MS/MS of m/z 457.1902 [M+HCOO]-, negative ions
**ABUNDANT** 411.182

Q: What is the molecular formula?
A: C24H29ClN2O2
Q: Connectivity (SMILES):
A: CC(C)(Cc1c[nH]c2ccc(Cl)cc12)NCCOc1ccccc1OCC1CC1
Q: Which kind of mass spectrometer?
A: Orbitrap ID-X
Q: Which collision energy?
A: NCE 15
